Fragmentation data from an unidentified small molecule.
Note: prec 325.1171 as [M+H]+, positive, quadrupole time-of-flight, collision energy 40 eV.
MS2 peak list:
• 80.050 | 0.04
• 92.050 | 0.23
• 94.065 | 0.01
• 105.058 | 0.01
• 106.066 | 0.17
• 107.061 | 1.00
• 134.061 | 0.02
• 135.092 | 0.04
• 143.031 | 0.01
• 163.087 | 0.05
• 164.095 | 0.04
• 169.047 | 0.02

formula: C16H15F3N2O2
groups: amide; benzene ring; pyridine; trifluoromethyl
smiles: CC(Oc1ccccc1C(F)(F)F)C(=O)NCc1cccnc1
